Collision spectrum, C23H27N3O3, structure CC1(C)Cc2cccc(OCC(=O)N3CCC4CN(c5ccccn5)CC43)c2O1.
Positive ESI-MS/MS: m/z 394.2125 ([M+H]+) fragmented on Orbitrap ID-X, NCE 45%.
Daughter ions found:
95.060; 0.081 <C5H7N2+>
95.073; 0.231 <C6H9N+>
96.081; 0.249 <C6H10N+>
107.060; 0.203 <C6H7N2+>
119.060; 0.160 <C7H7N2+>
120.068; 0.059 <C7H8N2+>
135.044; 0.055 <C8H7O2+>
137.083; 0.266 <C8H11NO+>
145.076; 1.000 <C9H9N2+>
159.092; 0.743 <C10H11N2+>
171.092; 0.102 <C11H11N2+>
172.099; 0.295 <C11H12N2+>
173.107; 0.152 <C11H13N2+>
177.091; 0.084 <C11H13O2+>
188.118; 0.361 <C11H14N3+>
190.134; 0.496 <C11H16N3+>
213.126; 0.088
282.149; 0.117 <C18H20NO2+>
376.202; 0.352 <C23H26N3O2+>
394.212; 0.062 <C23H28N3O3+>
